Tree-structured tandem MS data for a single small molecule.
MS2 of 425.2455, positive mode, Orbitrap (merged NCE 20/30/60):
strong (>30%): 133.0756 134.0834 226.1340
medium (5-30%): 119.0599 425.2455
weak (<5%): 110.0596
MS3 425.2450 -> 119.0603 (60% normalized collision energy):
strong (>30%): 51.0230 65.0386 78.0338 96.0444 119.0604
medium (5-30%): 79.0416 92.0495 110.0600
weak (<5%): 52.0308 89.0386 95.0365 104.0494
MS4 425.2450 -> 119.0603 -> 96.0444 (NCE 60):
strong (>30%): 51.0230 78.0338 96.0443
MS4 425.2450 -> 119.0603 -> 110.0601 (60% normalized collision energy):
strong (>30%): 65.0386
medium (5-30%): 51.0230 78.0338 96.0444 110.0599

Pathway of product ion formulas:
C26H29N6+ -(C19H22N4)-> C7H7N2+
{"adduct": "[M+H]+", "formula": "C26H28N6", "class": "Organoheterocyclic compounds > Pyridines and derivatives > 2-pyridylmethylamines", "smiles": "c1ccc(CN(CCN(Cc2ccccn2)Cc2ccccn2)Cc2ccccn2)nc1", "name": "TPEN"}
